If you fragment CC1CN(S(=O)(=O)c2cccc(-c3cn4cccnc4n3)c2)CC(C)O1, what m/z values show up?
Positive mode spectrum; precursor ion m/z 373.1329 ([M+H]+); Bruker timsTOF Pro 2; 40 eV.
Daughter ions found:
| m/z | rel. int. | ion |
|---|---|---|
| 98.0967 | 2 | C6H12N+ |
| 114.0921 | 2 | C6H12NO+ |
| 115.0993 | 2 |  |
| 194.0719 | 71 | C12H8N3+ |
| 195.0795 | 100 |  |
| 214.0434 | 4 | C11H8N3S+ |
| 235.1103 | 5 |  |
| 242.0392 | 4 | C12H8N3OS+ |
| 243.0461 | 2 |  |
| 244.0535 | 3 |  |
| 251.1293 | 2 |  |
| 252.1133 | 3 |  |
| 260.0495 | 10 | C12H10N3O2S+ |
| 276.0441 | 40 |  |
| 355.1227 | 3 | C18H19N4O2S+ |
| 373.1336 | 16 | C18H21N4O3S+ |
Ion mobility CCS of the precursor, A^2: 197.5
